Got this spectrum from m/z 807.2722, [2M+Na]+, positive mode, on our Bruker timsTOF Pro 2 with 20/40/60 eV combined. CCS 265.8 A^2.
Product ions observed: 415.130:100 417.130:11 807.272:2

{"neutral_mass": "392.1406", "formula": "C19H24N2O5S"}
